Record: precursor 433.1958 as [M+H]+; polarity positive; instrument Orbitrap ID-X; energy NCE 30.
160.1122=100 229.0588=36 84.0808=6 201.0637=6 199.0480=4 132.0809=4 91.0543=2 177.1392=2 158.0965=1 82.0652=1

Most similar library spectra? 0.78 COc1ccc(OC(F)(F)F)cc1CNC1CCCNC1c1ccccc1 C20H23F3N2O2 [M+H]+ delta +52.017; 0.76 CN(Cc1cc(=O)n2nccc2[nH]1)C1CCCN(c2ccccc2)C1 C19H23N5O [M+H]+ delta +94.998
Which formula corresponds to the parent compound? C21H23F3N6O
Write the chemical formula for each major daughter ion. 160.1122 C11H14N+; 132.0809 C9H10N+; 84.0808 C5H10N+
Diagnostic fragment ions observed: 84.0808 = tetrahydropyridinium (piperidine type)
Tentative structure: c1ccc(C2NCCCC2NCc2cc(-n3nnnc3C(F)(F)F)ccc2OC)cc1
Q: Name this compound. Vofopitant
